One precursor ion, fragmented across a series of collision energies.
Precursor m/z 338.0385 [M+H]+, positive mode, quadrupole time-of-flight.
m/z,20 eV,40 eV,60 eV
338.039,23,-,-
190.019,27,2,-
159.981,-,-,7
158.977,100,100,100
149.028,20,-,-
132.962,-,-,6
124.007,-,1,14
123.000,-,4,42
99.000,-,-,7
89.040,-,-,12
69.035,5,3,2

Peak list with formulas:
190.019 C8H10Cl2N+; 158.977 C7H5Cl2+; 149.028 C5H9O3S+; 123.000 C7H4Cl+; 89.040 C7H5+
Formula:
C13H17Cl2NO3S
Write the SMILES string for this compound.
CC(CS(C)(=O)=O)C(=O)N(C)Cc1cccc(Cl)c1Cl
Any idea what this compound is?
N-[(2,3-dichlorophenyl)methyl]-3-methanesulfonyl-N,2-dimethylpropanamide
